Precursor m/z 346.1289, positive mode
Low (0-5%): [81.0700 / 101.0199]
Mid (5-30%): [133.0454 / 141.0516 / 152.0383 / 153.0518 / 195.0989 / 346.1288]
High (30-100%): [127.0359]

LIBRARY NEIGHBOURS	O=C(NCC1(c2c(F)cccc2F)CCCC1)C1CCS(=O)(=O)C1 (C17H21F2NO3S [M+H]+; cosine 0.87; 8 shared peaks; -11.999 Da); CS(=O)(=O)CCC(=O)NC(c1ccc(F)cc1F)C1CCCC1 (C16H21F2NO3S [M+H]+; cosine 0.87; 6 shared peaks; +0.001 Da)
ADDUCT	[M+H]+
NEUTRAL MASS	345.1210
CANDIDATE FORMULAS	C10H21ClFN5O5 (+0.3 ppm), C18H19NO6 (+1.1 ppm), C16H21F2NO3S (+1.7 ppm), C11H22ClF2N5OS (+4.2 ppm); 66 CHNOPSFCl formulas within 10 ppm
FORMULA	C16H21F2NO3S
SMILES	CCS(=O)(=O)CC(=O)NCC1(c2c(F)cccc2F)CCCC1
INSTRUMENT	Bruker timsTOF Pro 2
COLLISION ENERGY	stepped 20/40/60 eV
CCS	174.6
